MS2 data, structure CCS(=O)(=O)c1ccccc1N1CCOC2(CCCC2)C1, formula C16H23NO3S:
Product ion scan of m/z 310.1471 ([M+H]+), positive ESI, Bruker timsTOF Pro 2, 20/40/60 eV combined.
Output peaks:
[
mz:77.0387 int:46,
mz:79.0543 int:125,
mz:80.0497 int:70,
mz:81.0699 int:331,
mz:93.0574 int:81,
mz:118.0654 int:69,
mz:119.0729 int:56,
mz:124.0221 int:243,
mz:125.0061 int:50,
mz:140.0170 int:153,
mz:166.0330 int:62,
mz:186.0588 int:102,
mz:198.0592 int:44,
mz:212.0746 int:271,
mz:230.0852 int:299,
mz:310.1474 int:1000
]
CCS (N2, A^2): 166.7
